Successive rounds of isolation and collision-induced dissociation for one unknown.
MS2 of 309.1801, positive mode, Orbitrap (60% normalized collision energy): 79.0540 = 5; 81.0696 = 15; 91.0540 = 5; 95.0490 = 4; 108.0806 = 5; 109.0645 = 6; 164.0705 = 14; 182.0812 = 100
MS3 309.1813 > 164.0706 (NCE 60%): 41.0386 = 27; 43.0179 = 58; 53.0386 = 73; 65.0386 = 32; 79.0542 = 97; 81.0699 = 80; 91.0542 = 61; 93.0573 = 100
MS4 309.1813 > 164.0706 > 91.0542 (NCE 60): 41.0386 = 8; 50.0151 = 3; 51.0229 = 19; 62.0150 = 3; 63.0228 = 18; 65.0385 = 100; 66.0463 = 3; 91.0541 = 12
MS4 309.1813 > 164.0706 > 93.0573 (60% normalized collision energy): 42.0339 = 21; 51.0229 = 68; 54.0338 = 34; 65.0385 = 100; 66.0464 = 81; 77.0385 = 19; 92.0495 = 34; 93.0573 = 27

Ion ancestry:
C16H25N2O4+ -(C7H15NO2)-> C9H10NO2+ -(C2H3NO2)-> C7H7+
C16H25N2O4+ -(C7H15NO2)-> C9H10NO2+ -(C3H3O2)-> C6H7N+
PRECURSOR_TYPE: [M+H]+. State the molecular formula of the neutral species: C16H24N2O4. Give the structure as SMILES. CCc1[nH]c(=O)c(C(=O)NC2(CCO)CCOCC2)cc1C.
